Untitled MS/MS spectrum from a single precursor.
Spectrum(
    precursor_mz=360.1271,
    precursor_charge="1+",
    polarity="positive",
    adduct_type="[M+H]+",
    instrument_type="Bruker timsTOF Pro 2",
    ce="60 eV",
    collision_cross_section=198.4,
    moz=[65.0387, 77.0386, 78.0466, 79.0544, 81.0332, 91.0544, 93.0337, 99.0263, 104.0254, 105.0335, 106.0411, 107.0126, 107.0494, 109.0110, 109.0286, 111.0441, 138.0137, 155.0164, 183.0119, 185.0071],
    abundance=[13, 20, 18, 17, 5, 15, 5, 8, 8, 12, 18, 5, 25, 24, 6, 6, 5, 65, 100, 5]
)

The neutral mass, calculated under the [M+H]+ assumption, is 360.1271 - 1.0073 = 359.1198 Da.
Of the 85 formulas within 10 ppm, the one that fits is C19H21NO4S (+1.9 ppm, RDBE 10).
Explaining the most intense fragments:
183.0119 C8H7O3S+, loss of C11H15NO
155.0164 C7H7O2S+, loss of C12H15NO2
109.0110 C6H5S+, loss of C13H17NO4
107.0494 C7H7O+, loss of C12H15NO3S
106.0411 C7H6O+, loss of C12H16NO3S
78.0466 C6H6+, loss of C13H16NO4S
77.0386 C6H5+, loss of C13H17NO4S; phenyl
Assign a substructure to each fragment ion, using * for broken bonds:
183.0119 *C(=O)c1cccc(S(C)(=O)=O)c1
155.0164 *c1cccc(S(C)(=O)=O)c1
107.0494 *C(=O)c1cccc(*)c1
106.0411 *C(=O)c1cccc(*)c1
Our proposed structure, c1ccc(C(=O)Nc2cccc(OC3CCCC3)c2)cc1S(C)(=O)=O, matches the formula C19H21NO4S.
